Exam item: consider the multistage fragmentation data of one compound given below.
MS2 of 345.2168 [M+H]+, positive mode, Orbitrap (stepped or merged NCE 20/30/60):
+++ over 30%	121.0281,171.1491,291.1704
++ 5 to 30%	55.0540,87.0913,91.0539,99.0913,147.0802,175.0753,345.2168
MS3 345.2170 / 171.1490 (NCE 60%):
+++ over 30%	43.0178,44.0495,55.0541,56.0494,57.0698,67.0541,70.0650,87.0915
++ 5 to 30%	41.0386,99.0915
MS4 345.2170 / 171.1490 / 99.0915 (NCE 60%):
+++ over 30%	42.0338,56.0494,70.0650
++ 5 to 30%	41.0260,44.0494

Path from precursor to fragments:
C20H29N2O3+, minus C11H10O2 gives C9H19N2O+, minus C4H8O gives C5H11N2+
Q: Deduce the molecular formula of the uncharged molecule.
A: C20H28N2O3
Q: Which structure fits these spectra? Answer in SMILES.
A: O=C(c1ccccc1OCC1CC1)N1CCN(C2CCOCC2)CC1
